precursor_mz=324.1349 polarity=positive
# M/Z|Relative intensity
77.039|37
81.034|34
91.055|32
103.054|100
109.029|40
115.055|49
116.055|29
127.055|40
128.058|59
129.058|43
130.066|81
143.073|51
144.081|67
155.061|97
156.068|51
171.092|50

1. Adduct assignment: [M+H]+
2. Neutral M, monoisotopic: 323.1270
3. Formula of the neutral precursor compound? C18H17N3O3
4. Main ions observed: 171.092 C11H11N2+, 156.068 C10H8N2+, 155.061 C10H7N2+, 109.029 C6H5O2+, 91.055 C7H7+, 81.034 C5H5O+, 77.039 C6H5+
5. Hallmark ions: 91.055 = benzyl/tropylium; 77.039 = phenyl
6. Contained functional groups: amide; phenol; benzene ring; pyrazole
7. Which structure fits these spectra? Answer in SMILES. Cn1cc(-c2cccc(CNC(=O)c3cc(O)cc(O)c3)c2)cn1
8. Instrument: Bruker timsTOF Pro 2
9. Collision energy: 60 eV
10. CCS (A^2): 190.6
